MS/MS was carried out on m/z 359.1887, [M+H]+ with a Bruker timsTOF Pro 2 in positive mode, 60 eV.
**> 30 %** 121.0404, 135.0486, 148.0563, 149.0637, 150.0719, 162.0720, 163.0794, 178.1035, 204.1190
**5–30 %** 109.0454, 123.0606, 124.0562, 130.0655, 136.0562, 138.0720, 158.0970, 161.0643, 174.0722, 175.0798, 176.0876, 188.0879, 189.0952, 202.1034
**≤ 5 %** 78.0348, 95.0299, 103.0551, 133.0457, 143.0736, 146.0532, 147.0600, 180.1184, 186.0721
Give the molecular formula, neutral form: C19H23FN4O2. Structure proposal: CC(NC(=O)Nc1cccnc1)c1cc(F)ccc1N1CCC(O)CC1. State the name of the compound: 1-{1-[5-fluoro-2-(4-hydroxypiperidin-1-yl)phenyl]ethyl}-3-(pyridin-3-yl)urea.
